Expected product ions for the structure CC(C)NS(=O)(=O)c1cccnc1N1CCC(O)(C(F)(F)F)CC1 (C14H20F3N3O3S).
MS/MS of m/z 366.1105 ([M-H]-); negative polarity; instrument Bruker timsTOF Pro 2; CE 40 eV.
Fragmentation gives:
#Peak m/z	I(rel)
68.995	3
93.045	5
172.018	5
214.066	100
226.064	3
Collision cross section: 179.7
